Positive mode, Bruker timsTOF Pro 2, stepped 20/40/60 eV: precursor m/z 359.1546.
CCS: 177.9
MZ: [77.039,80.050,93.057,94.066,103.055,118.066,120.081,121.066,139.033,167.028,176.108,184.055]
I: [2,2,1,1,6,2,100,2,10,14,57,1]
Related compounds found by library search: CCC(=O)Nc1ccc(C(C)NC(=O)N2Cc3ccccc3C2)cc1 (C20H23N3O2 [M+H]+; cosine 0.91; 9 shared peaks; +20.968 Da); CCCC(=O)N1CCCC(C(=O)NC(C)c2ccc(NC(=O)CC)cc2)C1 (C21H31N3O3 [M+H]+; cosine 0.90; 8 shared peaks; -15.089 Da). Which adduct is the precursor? [M+H]+. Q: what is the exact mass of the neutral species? 358.1463. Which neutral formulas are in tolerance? C18H22N4O2S (+2.7 ppm), C13H22F4N4OS (+6.4 ppm), C15H32ClO3PS (-7.0 ppm); 76 CHNOPSFCl formulas within 10 ppm. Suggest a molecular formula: C18H22N4O2S. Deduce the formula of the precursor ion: C18H23N4O2S+. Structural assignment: CCC(=O)Nc1ccc(C(C)NC(=O)C(C)Sc2ncccn2)cc1.
